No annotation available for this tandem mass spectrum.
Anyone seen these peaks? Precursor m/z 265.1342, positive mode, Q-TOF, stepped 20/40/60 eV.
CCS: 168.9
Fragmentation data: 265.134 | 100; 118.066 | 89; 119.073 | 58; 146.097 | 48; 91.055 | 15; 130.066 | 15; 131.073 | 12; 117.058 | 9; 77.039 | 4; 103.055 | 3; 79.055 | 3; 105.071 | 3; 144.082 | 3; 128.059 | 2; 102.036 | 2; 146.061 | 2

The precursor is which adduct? [M+H]+. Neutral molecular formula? C17H16N2O. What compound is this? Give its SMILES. N#Cc1ccc(OCCN2CCc3ccccc32)cc1.
